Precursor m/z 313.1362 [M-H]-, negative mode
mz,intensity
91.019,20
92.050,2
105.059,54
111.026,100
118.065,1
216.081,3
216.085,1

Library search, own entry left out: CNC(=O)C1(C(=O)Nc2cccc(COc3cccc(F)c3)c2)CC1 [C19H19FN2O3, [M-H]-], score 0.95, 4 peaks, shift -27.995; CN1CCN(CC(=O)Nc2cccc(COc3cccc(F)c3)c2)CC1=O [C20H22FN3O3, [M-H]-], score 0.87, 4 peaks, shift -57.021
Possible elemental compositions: C9H22N4O8 (-0.9 ppm), C18H19FN2O2 (+1.3 ppm), C15H23ClF4 (+3.3 ppm); 39 CHNOPSFCl formulas within 10 ppm
Formula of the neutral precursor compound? C18H19FN2O2
For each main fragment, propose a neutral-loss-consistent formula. 111.026 C6H4FO-; 105.059 C7H7N-; 91.019 C6H3O-
Substructures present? amide, secondary amine, benzene ring, pyrrolidine, aryl fluoride
Which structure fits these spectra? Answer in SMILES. O=C(Nc1cccc(COc2cccc(F)c2)c1)C1CCNC1
MS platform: Bruker timsTOF Pro 2
Which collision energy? 60 eV
Collision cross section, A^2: 182.5
